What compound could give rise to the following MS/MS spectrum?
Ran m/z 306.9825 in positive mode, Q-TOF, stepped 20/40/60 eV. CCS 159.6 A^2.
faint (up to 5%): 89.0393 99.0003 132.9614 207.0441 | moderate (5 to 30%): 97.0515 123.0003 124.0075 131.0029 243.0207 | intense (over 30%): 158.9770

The [M+H]+ assignment implies a neutral mass of 306.9825 - 1.0073 = 305.9752 Da.
Candidates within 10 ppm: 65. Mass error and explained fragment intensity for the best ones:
C9H8Cl2N4O2S +2.4 ppm, 100%
C7H7ClN6O2S2 -2.7 ppm, 100%
C8H8ClN4O3PS +2.9 ppm, 100%
The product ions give C9H8Cl2N4O2S and C7H7ClN6O2S2 the same support; formula: C9H8Cl2N4O2S (+2.4 ppm, RDBE 7).
Which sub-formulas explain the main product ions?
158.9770 C7H5Cl2+, loss of C2H4N4O2S
131.0029 C2H3N4OS+, loss of C7H6Cl2O
124.0075 C7H5Cl+, loss of C2H4ClN4O2S
123.0003 C7H4Cl+, loss of C2H5ClN4O2S
89.0393 C7H5+, loss of C2H4Cl2N4O2S
Fragment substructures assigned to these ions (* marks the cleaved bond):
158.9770 *Cc1ccc(Cl)cc1Cl
These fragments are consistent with 1-(2,4-dichlorophenyl)-N-(4H-1,2,4-triazol-3-yl)methanesulfonamide, C9H8Cl2N4O2S (O=S(=O)(Cc1ccc(Cl)cc1Cl)Nc1nnc[nH]1).
